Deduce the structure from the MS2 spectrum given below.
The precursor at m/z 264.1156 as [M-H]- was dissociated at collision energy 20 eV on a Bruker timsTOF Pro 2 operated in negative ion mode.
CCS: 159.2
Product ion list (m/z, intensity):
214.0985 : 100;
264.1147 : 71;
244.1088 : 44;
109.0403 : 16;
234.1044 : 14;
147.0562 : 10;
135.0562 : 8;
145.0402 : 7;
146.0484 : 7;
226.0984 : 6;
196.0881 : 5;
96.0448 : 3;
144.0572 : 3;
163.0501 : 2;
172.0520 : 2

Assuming [M-H]-, subtracting the adduct gives 264.1156 + 1.0073 = 265.1229 Da for the neutral.
The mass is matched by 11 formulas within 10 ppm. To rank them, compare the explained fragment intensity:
C13H16FN3O2 +0.8 ppm, 93%
C16H15N3O +5.1 ppm, 69%
C13H19N3OS -7.6 ppm, 65%
C8H17ClFN7 +4.1 ppm, 60%
C10H17F2N3O3 -3.5 ppm, 9%
The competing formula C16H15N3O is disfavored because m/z 244.1088, explained by C13H16FN3O2 as C13H14N3O2-, is not a subformula ion of it.
Of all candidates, C13H16FN3O2 explains the product ions best (+0.8 ppm, RDBE 7).
Can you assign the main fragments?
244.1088 C13H14N3O2-, loss of hydrogen fluoride (FH)
234.1044 C12H13FN3O-, loss of formaldehyde (CH2O)
214.0985 C12H12N3O-, loss of CH3FO
147.0562 C8H7N2O-, loss of C5H8FNO
135.0562 C7H7N2O-, loss of C6H8FNO
Pieces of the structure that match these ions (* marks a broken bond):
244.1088 *C1CC(CO)N(Cc2ccc(-c3ccn[nH]3)o2)C1
234.1044 *C1CC(F)CN1Cc1ccc(-c2ccn[nH]2)o1
214.0985 *C1CC(*)N(Cc2ccc(-c3ccn[nH]3)o2)C1
147.0562 *Cc1ccc(-c2ccn[nH]2)o1
Annotated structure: [(2S,4S)-4-fluoro-1-{[5-(1H-pyrazol-5-yl)furan-2-yl]methyl}pyrrolidin-2-yl]methanol (C13H16FN3O2), OCC1CC(F)CN1Cc1ccc(-c2ccn[nH]2)o1
